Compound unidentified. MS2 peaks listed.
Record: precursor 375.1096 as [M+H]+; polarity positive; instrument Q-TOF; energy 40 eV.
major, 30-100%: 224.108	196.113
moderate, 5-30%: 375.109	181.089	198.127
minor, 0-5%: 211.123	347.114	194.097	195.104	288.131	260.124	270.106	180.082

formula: C18H16F2N4OS
smiles: Cc1ccc2nc3c(c(C(=O)Nc4nnc(C(F)F)s4)c2c1)CCCC3
